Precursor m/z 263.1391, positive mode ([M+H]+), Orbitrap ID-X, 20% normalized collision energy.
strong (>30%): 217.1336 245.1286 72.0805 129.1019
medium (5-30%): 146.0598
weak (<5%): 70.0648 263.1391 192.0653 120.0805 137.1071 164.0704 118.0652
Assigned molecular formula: C14H18N2O3. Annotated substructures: amide, alcohol, benzene ring, pyrrolidine. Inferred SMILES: O=C(NCC(=O)N1CCCC1)C(O)c1ccccc1.
